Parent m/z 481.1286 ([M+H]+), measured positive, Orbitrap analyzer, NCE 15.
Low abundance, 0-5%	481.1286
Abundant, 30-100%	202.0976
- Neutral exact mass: 480.1198
- Elemental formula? C22H23ClF2N4O2S
- Any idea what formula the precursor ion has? C22H24ClF2N4O2S+
- Fragment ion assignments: 202.0976 C11H12N3O+
- What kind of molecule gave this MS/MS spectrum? Pyridines and derivatives / Pyrazolylpyridines
- Structural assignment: Cc1nn(-c2ncccc2CO)cc1CN1CCC2(CC1)OCC(F)(F)c1cc(Cl)sc12
